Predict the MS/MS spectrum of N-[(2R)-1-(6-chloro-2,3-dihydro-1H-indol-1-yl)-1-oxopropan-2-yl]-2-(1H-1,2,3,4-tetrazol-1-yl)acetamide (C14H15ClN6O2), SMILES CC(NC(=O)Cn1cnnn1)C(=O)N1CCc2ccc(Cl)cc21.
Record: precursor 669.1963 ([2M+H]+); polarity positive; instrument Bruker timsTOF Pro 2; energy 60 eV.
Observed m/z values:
154.0436  100%
126.0664  98%
180.0577  43%
180.0221  36%
154.0620  26%
225.0763  24%
Ion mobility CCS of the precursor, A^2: 231.0
